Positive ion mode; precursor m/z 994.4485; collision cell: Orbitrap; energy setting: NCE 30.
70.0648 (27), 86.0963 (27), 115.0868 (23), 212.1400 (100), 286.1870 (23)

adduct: [M+H]+
neutral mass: 993.4412
formula: C43H67N11O12S2
fragments: 286.1870 C12H24N5O3+; 86.0963 C5H12N+; 70.0648 C4H8N+
class: Organic acids and derivatives > Carboxylic acids and derivatives > Amino acids, peptides, and analogues
name: Atosiban
smiles: CCOc1ccc(CC2NC(=O)CCSSCC(C(=O)N3CCCC3C(=O)NC(CCCN)C(=O)NCC(N)=O)NC(=O)C(CC(N)=O)NC(=O)C(C(C)O)NC(=O)C(C(C)CC)NC2=O)cc1
reported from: Taiwanofungus camphoratus
